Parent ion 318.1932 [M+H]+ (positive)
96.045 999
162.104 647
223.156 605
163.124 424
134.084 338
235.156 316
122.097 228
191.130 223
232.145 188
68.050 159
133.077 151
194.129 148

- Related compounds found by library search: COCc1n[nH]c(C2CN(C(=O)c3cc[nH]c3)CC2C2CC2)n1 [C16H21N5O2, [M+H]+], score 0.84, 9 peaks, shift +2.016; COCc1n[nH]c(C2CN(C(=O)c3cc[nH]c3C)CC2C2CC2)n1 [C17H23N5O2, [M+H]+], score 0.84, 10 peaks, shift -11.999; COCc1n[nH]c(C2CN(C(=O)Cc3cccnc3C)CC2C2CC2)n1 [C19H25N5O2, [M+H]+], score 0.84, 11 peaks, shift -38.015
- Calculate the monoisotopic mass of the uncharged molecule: 317.1852
- Which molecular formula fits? C16H23N5O2
- Structure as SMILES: COCc1n[nH]c(C2CN(Cc3coc(C)n3)CC2C2CC2)n1
- Instrument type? Bruker timsTOF Pro 2
- Which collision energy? 40 eV
- Collision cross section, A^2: 177.6
